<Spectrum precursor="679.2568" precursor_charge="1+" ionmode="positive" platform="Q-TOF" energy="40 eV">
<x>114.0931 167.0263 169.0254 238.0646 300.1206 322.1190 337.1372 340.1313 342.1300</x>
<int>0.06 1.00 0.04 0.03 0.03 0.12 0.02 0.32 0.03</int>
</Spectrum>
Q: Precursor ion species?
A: [2M+H]+
Q: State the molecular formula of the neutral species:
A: C17H22ClNO4
Q: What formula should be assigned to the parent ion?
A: C34H45Cl2N2O8+
Q: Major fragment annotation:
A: 340.1313 C17H23ClNO4+; 322.1190 C17H21ClNO3+; 167.0263 C9H8ClO+; 114.0931 C6H12NO+
Q: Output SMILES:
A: Cc1cc(Cl)c(C(=O)N(CCC(=O)O)C2CCOCC2)cc1C
